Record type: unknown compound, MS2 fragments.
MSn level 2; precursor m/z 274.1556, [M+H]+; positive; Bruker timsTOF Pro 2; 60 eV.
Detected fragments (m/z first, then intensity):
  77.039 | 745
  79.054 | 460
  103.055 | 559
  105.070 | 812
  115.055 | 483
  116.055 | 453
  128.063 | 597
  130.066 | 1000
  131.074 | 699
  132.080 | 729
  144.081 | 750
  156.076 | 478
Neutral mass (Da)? 273.1477
Annotate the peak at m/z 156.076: C6H10N3O2+
Mass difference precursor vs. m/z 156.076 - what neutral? C9H10
Do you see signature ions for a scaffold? 77.039 = phenyl
Which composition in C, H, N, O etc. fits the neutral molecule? C15H19N3O2
Structure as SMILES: CCOCC(=O)Nc1cc(-c2cccc(C)c2C)n[nH]1
Exam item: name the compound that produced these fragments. N-[3-(2,3-dimethylphenyl)-1H-pyrazol-5-yl]-2-ethoxyacetamide
